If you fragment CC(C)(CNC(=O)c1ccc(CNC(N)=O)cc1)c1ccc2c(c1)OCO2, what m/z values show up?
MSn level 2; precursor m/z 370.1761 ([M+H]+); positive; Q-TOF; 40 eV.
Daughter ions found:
HIGH (30-100%): 177.0664	160.0397	135.0445
MID (5-30%): 132.0449	134.0606	106.0655	147.0808	119.0864	91.0542
LOW (0-5%): 149.0607	89.0393	122.0608
Ion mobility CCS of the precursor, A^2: 193.4
